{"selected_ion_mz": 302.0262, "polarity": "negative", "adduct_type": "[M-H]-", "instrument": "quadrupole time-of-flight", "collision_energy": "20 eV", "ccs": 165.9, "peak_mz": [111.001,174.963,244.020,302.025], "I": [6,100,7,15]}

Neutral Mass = 303.0332
Formula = C12H14ClNO4S
Fragments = 244.020 C10H11ClNO2S-, 174.963 C6H4ClO2S-, 111.001 C6H4Cl-
Smiles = N(CC(=O)O)(CC1CC1)S(=O)(=O)c1ccc(Cl)cc1
